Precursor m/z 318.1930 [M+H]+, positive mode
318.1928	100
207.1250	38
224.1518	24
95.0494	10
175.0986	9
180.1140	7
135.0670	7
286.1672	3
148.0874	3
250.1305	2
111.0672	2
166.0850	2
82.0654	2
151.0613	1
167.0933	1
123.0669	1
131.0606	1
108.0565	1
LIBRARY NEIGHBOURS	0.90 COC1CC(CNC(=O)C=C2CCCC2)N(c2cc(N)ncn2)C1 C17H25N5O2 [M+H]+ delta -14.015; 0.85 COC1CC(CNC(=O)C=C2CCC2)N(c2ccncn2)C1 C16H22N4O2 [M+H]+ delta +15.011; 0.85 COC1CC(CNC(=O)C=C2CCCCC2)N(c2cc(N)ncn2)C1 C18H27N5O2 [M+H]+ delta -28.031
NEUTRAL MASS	317.1852
FORMULA	C16H23N5O2
SMILES	COC1CC(CNC(=O)C=C2CCC2)N(c2cc(N)ncn2)C1
INSTRUMENT	Bruker timsTOF Pro 2
COLLISION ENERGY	20/40/60 eV combined
CCS	179.8
